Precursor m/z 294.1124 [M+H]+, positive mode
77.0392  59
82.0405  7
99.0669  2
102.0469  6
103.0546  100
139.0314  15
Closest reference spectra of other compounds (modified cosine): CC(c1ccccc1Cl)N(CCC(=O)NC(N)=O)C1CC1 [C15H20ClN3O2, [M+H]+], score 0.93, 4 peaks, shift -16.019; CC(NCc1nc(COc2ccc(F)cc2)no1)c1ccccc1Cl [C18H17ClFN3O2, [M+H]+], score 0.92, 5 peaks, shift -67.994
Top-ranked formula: C13H16ClN5O
Do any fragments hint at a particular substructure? 77.0392 = phenyl
Elucidated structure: CNC(=O)NCc1cn(C(C)c2ccc(Cl)cc2)nn1
Which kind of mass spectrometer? Bruker timsTOF Pro 2
Which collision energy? 60 eV
